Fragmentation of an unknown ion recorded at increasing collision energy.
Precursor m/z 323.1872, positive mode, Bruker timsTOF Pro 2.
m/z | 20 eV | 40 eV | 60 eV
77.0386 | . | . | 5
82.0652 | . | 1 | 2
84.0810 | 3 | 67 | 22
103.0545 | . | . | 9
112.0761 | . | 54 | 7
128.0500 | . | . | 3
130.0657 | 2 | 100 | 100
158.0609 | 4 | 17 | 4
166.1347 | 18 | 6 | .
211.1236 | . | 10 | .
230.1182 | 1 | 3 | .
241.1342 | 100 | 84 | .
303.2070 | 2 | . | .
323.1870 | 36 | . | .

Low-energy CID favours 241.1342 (C15H17N2O+), whereas high-energy CID favours 130.0657 (C9H8N+).
ADDUCT	[M+H]+
FRAGMENTS	241.1342 C15H17N2O+; 166.1347 C9H16N3+; 158.0609 C10H8NO+; 130.0657 C9H8N+; 112.0761 C6H10NO+; 84.0810 C5H10N+
FORMULA	C19H22N4O
SMILES	Cc1cnn(CC2CCCN2C(=O)Cc2c[nH]c3ccccc23)c1
